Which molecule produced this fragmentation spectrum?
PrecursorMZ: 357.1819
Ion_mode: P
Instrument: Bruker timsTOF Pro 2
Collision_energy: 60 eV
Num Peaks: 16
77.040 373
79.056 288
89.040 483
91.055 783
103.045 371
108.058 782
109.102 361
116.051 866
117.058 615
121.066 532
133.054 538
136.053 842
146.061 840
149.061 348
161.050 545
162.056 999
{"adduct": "[M+H]+", "formula": "C20H24N2O4", "smiles": "c1(-c2cc(OC)ccc2OC)cc(C(=O)NCC2(C3CC3)CCC2)no1"}
